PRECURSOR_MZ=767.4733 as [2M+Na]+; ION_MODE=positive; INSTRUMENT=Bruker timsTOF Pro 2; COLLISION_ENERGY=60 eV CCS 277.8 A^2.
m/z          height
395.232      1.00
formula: C22H32N2O3
smiles: O(CCNC(=O)N1CC2(CCOCC2)C2CCCC21)c1cc(C)cc(C)c1
